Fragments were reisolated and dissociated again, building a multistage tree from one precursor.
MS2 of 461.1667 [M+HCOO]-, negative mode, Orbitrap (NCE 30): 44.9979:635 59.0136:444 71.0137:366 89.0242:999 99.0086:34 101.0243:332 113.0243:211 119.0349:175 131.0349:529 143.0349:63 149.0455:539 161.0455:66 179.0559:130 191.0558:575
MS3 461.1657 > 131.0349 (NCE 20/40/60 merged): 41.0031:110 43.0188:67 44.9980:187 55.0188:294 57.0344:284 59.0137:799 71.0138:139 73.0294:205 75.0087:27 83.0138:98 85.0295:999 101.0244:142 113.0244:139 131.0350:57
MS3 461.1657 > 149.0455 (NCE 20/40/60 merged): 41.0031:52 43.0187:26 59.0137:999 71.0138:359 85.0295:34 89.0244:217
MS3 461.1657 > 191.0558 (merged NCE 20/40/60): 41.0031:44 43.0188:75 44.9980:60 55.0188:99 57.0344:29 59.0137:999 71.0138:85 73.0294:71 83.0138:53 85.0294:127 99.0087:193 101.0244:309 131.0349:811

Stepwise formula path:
C20H29O12- -(C15H22O8)-> C5H7O4-
C20H29O12- -(C15H20O7)-> C5H9O5-
C20H29O12- -(C13H18O6)-> C7H11O6-
Neutral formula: C19H28O10. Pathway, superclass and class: Shikimates and Phenylpropanoids / Phenylethanoids (C6-C2) / Phenylethanoids. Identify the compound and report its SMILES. OC1COC(OCC2OC(OCCc3ccccc3)C(O)C(O)C2O)C(O)C1O. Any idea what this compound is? 2-Phenylethyl beta-primeveroside. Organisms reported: Rhodiola sacra, Rhodiola chrysanthemifolia, Helichrysum arenarium and 7 more.
